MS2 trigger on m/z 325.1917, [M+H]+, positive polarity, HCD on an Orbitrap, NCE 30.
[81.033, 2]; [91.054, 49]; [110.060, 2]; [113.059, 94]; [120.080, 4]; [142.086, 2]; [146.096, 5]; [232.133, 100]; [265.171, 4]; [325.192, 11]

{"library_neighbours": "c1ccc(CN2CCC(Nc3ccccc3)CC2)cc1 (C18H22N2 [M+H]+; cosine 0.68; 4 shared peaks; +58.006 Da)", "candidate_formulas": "C11H26FN6O2P (+1.6 ppm), C20H24N2O2 (+2.0 ppm), C18H29O3P (-3.1 ppm); 14 CHNOPSFCl formulas within 5 ppm", "formula": "C20H24N2O2", "fragments": "265.171 C18H21N2+; 232.133 C14H18NO2+; 146.096 C10H12N+; 120.080 C8H10N+; 113.059 C6H9O2+; 91.054 C7H7+", "smiles": "COC(=O)C1(Nc2ccccc2)CCN(Cc2ccccc2)CC1"}
